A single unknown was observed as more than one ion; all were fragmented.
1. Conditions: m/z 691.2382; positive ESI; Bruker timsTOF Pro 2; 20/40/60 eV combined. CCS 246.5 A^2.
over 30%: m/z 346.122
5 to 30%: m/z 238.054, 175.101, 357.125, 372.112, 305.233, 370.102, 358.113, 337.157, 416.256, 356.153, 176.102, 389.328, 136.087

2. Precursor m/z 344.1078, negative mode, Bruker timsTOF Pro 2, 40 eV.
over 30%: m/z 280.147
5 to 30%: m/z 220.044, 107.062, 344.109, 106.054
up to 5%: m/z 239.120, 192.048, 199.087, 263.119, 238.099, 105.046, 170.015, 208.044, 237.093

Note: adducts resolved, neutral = 345.1155 from 691.2382 as [2M+H]+; 345.1151 from 344.1078 as [M-H]-.
1. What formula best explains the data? C17H19N3O3S
2. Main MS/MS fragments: from the [2M+H]+ precursor, 346.122 C17H20N3O3S+; 238.054 C11H12NO3S+
3. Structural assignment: Cc1ccc(NS(=O)(=O)c2ccc(N3CCCC3=O)cc2C)nc1
4. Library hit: 2-methyl-N-(5-methylpyridin-2-yl)-4-(2-oxopyrrolidin-1-yl)benzene-1-sulfonamide
